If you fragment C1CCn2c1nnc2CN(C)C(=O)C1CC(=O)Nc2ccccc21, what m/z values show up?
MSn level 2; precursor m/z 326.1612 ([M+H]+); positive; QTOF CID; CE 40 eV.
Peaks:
| m/z | rel. int. | ion |
|---|---|---|
| 110.0717 | 999 | C5H8N3+ |
| 122.0714 | 76 | C6H8N3+ |
| 128.0501 | 103 | C9H6N+ |
| 146.0606 | 214 | C9H8NO+ |
| 153.1141 | 228 | C7H13N4+ |
| 159.0922 | 80 | C10H11N2+ |
| 171.0922 | 97 | C11H11N2+ |
